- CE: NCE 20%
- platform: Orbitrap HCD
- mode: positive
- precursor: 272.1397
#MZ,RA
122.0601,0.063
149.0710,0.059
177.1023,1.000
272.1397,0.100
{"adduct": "[M+H]+", "neutral_mass": "271.1321", "precursor_ion": "C15H18N3O2+", "fragments": "177.1023 C10H13N2O+, 149.0710 C8H9N2O+, 122.0601 C7H8NO+", "formula": "C15H17N3O2", "rdbe": "9", "smiles": "CCN(C(=O)c1oc(C2CC2)nc1C)c1ccncc1"}
